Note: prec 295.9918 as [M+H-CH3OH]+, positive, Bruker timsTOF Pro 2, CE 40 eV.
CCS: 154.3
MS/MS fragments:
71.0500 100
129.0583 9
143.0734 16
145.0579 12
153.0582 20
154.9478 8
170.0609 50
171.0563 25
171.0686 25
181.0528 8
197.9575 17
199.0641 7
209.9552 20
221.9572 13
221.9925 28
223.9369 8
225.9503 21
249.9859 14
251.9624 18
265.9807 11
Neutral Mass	327.0106
Precursor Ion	C12H11BrNO3+
Fragments	225.9503 C8H5BrNO2+, 221.9925 C10H9BrN+, 209.9552 C8H5BrNO+, 197.9575 C7H5BrNO+, 171.0686 C11H9NO+, 170.0609 C11H8NO+, 153.0582 C11H7N+, 71.0500 C4H7O+
Formula	C13H14BrNO4
Name	methyl 4-bromo-2-(oxolane-2-amido)benzoate
Smiles	COC(=O)c1ccc(Br)cc1NC(=O)C1CCCO1
